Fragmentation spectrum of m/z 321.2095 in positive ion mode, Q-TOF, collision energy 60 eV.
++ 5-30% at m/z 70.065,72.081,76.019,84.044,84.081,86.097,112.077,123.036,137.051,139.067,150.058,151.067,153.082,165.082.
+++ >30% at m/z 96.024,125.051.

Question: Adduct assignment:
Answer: [M+H]+
Question: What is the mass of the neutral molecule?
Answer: 320.2012
Question: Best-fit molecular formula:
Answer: C17H25FN4O
Question: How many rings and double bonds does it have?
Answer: 7
Question: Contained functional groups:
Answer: lactam, tertiary amine, pyridine, aryl fluoride
Question: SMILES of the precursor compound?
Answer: CC(C)N1CCC(N2CCCN(c3cncc(F)c3)CC2)C1=O
